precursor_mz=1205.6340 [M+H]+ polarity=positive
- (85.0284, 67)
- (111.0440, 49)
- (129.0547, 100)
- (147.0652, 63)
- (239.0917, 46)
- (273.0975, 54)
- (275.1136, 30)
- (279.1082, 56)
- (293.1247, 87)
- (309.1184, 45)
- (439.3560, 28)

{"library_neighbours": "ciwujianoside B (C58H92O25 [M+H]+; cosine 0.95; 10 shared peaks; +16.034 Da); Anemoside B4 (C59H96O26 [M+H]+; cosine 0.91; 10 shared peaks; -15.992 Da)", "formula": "C59H96O25", "fragments": "293.1247 C12H21O8+, 129.0547 C6H9O3+, 85.0284 C4H5O2+", "rdbe": "12", "class": "Prenol lipids", "np_class": "Terpenoids / Triterpenoids / Lupane triterpenoids", "smiles": "C=C(C)C1CCC2(C(=O)OC3OC(COC4OC(CO)C(OC5OC(C)C(O)C(O)C5O)C(O)C4O)C(O)C(O)C3O)CCC3(C)C(CCC4C5(C)CCC(OC6OCC(O)C(O)C6OC6OC(C)C(O)C(O)C6O)C(C)(C)C5CCC43C)C12", "name": "Cussosaponin C", "main_genus": "Pulsatilla", "instrument": "Orbitrap ID-X", "collision_energy": "NCE 20%"}
